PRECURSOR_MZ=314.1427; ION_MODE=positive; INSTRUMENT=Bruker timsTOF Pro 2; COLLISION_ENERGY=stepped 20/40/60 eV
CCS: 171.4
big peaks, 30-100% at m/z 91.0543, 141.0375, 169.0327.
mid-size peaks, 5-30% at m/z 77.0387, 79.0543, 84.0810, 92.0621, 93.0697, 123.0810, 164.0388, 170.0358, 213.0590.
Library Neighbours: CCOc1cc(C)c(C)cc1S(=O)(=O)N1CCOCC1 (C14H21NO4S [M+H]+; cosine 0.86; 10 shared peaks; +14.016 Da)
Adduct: [M+H]+
Neutral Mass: 313.1348
Candidate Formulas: C15H21ClFN3O (-0.9 ppm), C13H17F2N5O2 (+1.3 ppm), C15H23NO4S (+2.1 ppm), C12H22ClF2N3O2 (-4.6 ppm), C19H15N5 (+8.6 ppm); 32 CHNOPSFCl formulas within 10 ppm
Formula: C15H23NO4S
Fragments: 169.0327 C8H9O2S+, 141.0375 C7H9OS+, 91.0543 C7H7+
Diagnostic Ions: 77.0387 = phenyl
Groups: sulfonamide; benzene ring
Name: 2-ethoxy-4,5-dimethyl-N-[(oxolan-2-yl)methyl]benzene-1-sulfonamide
Smiles: O(CC)c1cc(C)c(C)cc1S(=O)(=O)NCC1CCCO1
